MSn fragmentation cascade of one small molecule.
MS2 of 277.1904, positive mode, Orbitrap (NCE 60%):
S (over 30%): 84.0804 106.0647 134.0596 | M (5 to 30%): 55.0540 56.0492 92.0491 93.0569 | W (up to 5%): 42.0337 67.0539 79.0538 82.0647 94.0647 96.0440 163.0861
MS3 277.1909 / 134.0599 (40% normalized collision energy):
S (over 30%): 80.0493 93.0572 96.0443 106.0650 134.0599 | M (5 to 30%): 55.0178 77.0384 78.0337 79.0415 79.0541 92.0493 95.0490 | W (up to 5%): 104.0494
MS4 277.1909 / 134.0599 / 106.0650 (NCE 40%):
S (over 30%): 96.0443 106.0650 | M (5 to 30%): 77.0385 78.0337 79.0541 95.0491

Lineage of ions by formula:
C16H25N2O2+, minus C8H17NO gives C8H8NO+, minus CO gives C7H8N+
adduct: [M+H]+
formula: C16H24N2O2
smiles: CC(C)OC1CCN(C(=O)CCc2cccnc2)CC1
